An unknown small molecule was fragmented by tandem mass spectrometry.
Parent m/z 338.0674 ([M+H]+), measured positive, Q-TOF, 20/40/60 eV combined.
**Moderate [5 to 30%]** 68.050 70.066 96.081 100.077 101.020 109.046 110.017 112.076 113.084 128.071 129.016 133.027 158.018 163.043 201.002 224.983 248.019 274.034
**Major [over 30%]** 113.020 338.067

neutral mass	337.0596
precursor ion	C13H15F3NO4S+
fragments	274.034 C11H10F2NO3S+; 248.019 C9H8F2NO3S+; 224.983 C7H4F3O3S+; 113.084 C6H11NO+; 112.076 C6H10NO+; 96.081 C6H10N+; 70.066 C4H8N+; 68.050 C4H6N+
formula	C13H14F3NO4S
rdbe	6
groups	sulfonamide; benzene ring; morpholine; aryl fluoride
smiles	O=S(=O)(c1cc(F)ccc1OC(F)F)N1CCOCC12CC2
